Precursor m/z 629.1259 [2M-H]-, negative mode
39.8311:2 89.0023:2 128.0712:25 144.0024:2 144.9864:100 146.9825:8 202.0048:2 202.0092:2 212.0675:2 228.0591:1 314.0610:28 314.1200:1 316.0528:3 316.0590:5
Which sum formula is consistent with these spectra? C14H15ClFNO4. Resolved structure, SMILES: CC1(C(=O)O)CCN(C(=O)COc2ccc(F)cc2Cl)C1. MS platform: Bruker timsTOF Pro 2. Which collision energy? 60 eV. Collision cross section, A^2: 234.2.
